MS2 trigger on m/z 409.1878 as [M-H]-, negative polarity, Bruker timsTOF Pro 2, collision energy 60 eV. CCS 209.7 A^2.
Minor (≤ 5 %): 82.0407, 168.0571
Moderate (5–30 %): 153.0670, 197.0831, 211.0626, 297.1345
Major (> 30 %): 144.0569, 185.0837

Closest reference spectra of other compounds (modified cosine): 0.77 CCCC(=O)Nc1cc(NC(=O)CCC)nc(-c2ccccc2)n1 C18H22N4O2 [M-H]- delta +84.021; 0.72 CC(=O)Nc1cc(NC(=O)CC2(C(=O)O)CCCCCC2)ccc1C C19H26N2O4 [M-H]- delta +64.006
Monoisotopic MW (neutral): 410.1954
What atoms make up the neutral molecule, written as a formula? C22H26N4O4
Assigned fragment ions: 297.1345 C16H17N4O2-; 211.0626 C11H7N4O-; 197.0831 C11H9N4-; 185.0837 C10H9N4-
Anyone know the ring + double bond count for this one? 12
Groups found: amide; benzene ring; pyrimidine
Annotation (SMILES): O=C(Nc1cc(NC(=O)C2CCCOC2)nc(-c2ccccc2)n1)C1CCCOC1
What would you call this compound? N-[6-(oxane-3-amido)-2-phenylpyrimidin-4-yl]oxane-3-carboxamide
